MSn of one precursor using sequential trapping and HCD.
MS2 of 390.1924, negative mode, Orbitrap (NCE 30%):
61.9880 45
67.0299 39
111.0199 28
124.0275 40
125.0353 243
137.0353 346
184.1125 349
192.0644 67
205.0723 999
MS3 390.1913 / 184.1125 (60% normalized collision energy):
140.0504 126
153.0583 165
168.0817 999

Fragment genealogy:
C22H24N5O2-, minus C9H10N4O2 gives C13H14N-
adduct: [M-H]-
formula: C22H25N5O2
smiles: C=CC(C)(C)C12CC3C(=O)NC(Cc4cnc[nH]4)C(=O)N3C1Nc1ccccc12
name: 3,12-Dihydroroquefortine
reported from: Penicillium roqueforti, Penicillium hirsutum
